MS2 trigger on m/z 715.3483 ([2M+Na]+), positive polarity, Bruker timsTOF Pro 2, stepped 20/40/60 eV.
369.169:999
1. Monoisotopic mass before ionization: 346.1794
2. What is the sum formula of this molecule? C21H22N4O
